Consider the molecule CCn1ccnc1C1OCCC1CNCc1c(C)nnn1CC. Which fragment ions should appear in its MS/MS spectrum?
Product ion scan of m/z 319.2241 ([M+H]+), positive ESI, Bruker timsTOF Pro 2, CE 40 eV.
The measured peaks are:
m_z <- c(86.096, 88.075, 96.056, 97.076, 109.076, 112.076, 121.076, 123.055, 124.087, 136.100, 137.107, 149.108, 152.082, 165.103, 167.119, 179.118, 208.145)
intensity <- c(17, 7, 55, 24, 92, 16, 13, 10, 74, 11, 26, 25, 11, 81, 100, 45, 17)
